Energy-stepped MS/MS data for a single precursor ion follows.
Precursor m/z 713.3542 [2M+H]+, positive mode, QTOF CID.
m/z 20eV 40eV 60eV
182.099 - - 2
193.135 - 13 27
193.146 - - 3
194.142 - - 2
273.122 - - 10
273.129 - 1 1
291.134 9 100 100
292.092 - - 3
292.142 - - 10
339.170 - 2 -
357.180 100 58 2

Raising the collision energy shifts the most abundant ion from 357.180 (C20H25N2O4+) to 291.134 (C15H19N2O4+).
{"fragments": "357.180 C20H25N2O4+, 291.134 C15H19N2O4+, 193.135 C11H17N2O+", "formula": "C20H24N2O4", "smiles": "CC(C)CNC(=O)c1ccc(NC(=O)C2C3C=CC(C3)C2C(=O)O)cc1"}
